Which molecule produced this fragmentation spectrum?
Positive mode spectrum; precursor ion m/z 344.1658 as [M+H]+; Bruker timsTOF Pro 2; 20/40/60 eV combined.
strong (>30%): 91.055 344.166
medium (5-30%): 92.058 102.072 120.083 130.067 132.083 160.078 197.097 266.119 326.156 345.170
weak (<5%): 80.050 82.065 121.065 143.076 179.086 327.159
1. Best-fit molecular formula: C20H22FNO3
2. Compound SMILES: O=C(COc1ccccc1Cc1ccccc1)N1CC(F)CC1CO
